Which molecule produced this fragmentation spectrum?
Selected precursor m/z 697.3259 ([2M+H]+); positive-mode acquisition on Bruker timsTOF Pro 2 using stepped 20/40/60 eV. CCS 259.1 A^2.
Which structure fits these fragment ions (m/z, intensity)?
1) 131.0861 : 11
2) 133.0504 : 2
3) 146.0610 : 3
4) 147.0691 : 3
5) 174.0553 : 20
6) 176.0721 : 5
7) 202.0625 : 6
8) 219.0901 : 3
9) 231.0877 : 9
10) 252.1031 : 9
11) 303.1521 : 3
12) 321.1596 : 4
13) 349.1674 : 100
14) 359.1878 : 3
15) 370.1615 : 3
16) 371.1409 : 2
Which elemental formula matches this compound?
C20H20N4O2
What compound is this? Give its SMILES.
COc1cccc(-n2cc(C(=O)N3CCC3Cc3ccccc3)nn2)c1
